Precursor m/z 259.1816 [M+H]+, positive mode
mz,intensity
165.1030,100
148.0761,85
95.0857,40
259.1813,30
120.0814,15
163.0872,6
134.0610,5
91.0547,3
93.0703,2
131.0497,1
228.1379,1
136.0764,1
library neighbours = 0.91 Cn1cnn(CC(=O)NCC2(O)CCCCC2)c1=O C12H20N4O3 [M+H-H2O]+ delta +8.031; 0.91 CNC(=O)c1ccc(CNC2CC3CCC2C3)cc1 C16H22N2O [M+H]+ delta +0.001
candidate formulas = C14H27O2P (-2.1 ppm), C15H27ClO (-2.8 ppm), C16H22N2O (+4.3 ppm); 7 CHNOPSFCl formulas within 10 ppm
formula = C16H22N2O
diagnostic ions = 91.0547 = benzyl/tropylium
name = 4-[({bicyclo[4.1.0]heptan-1-yl}amino)methyl]-N-methylbenzamide
smiles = CNC(=O)c1ccc(CNC23CCCCC2C3)cc1
instrument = Bruker timsTOF Pro 2
collision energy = 20 eV
